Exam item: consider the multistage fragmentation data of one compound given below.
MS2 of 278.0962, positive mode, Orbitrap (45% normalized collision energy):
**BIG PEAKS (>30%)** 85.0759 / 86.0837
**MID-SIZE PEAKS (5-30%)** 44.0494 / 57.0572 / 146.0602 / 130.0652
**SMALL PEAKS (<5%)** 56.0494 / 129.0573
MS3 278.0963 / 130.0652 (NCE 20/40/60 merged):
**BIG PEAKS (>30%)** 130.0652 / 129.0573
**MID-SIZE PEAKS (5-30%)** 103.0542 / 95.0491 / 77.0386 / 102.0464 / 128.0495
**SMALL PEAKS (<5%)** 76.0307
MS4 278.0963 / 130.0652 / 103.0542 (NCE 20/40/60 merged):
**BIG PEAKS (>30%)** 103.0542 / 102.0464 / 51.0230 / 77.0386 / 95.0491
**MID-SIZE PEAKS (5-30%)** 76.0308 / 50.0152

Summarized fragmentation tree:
C13H16N3O2S+, minus C4H8N2O2S gives C9H8N+, minus CHN gives C8H7+
Precursor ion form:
[M+H]+
Suggest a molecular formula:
C13H15N3O2S
Which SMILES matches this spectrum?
O=S(=O)(c1cccc2cnccc12)N1CCNCC1
Chemical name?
C-1
